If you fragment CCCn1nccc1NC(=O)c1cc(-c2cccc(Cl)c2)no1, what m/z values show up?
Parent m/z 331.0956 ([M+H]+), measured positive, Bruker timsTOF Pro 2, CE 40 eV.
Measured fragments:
82.040 5
84.056 10
94.040 3
110.035 100
110.999 11
134.035 18
150.011 23
152.082 25
178.006 71
180.021 5
Ion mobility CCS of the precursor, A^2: 186.7
